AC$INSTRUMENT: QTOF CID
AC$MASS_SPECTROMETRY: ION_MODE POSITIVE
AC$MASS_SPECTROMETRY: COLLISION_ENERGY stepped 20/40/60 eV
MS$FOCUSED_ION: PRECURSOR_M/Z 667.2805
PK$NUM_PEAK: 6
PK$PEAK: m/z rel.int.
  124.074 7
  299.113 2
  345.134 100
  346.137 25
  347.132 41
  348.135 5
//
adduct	[2M+Na]+
formula	C17H23ClN2O2
smiles	O=C(NC1CCC(c2cccc(Cl)c2)C1)N1CCCC1CO
name	(2R)-N-[3-(3-chlorophenyl)cyclopentyl]-2-(hydroxymethyl)pyrrolidine-1-carboxamide
